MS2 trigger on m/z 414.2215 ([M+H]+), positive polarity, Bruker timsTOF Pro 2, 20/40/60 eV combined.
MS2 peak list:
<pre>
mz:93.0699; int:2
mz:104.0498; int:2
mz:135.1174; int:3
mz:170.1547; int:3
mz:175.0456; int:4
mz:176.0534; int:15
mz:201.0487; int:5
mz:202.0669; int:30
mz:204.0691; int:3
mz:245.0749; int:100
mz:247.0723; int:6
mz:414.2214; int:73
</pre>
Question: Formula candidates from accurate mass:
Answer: C23H31N3O2S (+1.3 ppm), C16H31F3N5O2P (-6.1 ppm), C17H36ClN3O4S (+6.6 ppm), C16H36N3O5PS (+7.0 ppm); 81 CHNOPSFCl formulas within 10 ppm
Question: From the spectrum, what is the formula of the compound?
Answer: C23H31N3O2S
Question: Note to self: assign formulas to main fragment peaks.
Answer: 245.0749 C13H13N2OS+, 201.0487 C11H9N2S+, 176.0534 C10H10NS+
Question: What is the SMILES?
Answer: Cc1nc(-c2ccccc2)sc1C(C)NC(=O)N1CC(O)CC1C1CCCCC1
